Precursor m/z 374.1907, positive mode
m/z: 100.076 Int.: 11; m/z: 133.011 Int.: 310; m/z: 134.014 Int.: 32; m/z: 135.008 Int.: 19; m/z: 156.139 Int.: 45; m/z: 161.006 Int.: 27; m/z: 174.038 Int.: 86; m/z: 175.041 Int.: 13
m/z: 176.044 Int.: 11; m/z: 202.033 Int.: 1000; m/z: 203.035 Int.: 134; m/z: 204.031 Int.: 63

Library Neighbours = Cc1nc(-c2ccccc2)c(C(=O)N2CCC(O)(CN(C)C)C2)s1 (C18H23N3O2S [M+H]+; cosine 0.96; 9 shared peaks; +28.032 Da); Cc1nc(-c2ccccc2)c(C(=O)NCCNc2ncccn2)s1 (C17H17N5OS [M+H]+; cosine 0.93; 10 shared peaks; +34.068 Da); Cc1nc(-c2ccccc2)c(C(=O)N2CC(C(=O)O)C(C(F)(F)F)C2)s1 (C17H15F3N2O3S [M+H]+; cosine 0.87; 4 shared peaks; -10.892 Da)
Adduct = [M+H]+
Formula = C20H27N3O2S
Fragments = 202.033 C11H8NOS+; 174.038 C10H8NS+; 156.139 C9H18NO+
Groups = amide, tertiary amine, benzene ring, morpholine, thiazole
Smiles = Cc1nc(-c2ccccc2)c(C(=O)NCC2CN(CC(C)C)CCO2)s1
Instrument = Bruker timsTOF Pro 2
Collision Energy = 40 eV
Ccs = 196.3
